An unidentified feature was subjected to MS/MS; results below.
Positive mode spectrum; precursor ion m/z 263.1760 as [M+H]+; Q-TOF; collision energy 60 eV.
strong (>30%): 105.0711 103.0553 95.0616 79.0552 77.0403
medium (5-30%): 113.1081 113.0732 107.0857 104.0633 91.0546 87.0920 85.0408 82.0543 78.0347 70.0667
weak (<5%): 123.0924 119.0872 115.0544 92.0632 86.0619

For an [M+H]+ ion, the uncharged species has mass 263.1760 - 1.0073 = 262.1687 Da.
Within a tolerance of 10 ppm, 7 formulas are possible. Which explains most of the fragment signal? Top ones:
C8H22N8S -0.3 ppm, 30%
C12H23FN2O3 -2.1 ppm, 33%
C15H22N2O2 +2.3 ppm, 100%
C8H19FN8O +8.2 ppm, 60%
C15H22N2O2 accounts for the largest share of fragment intensity and is selected (+2.3 ppm, RDBE 6).
Interpreting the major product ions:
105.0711 C8H9+, loss of C7H14N2O2
103.0553 C8H7+, loss of C7H16N2O2
95.0616 C5H7N2+, loss of C10H16O2
79.0552 C6H7+, loss of C9H16N2O2
77.0403 C6H5+, loss of C9H18N2O2; phenyl
Q: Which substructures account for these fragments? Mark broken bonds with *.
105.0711 *c1cccc(C)c1C
103.0553 *c1cccc(C)c1C
Answer: 1-[(3R)-3-aminopyrrolidin-1-yl]-3-(2,3-dimethylphenoxy)propan-1-one; C15H22N2O2; Cc1cccc(OCCC(=O)N2CCC(N)C2)c1C
